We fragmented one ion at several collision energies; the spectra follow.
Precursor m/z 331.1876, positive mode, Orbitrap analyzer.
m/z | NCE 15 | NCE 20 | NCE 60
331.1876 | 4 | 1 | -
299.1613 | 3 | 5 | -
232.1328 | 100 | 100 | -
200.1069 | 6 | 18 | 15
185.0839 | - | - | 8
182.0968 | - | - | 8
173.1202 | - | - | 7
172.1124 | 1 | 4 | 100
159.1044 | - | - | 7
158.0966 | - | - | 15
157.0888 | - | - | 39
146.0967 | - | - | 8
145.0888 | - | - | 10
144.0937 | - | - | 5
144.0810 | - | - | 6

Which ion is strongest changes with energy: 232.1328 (C14H18NO2+) at the low end, 172.1124 (C12H14N+) at the high end.
Adduct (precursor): [M+H]+
Which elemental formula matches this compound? C16H22N6O2
Canonical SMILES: COC(=O)N1CCCC(Nc2nnn(C)n2)c2cc(C)cc(C)c21
Identified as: methyl 7,9-dimethyl-5-((2-methyl-2H-tetrazol-5-yl)amino)-2,3,4,5-tetrahydro-1H-benzo[b]azepine-1-carboxylate
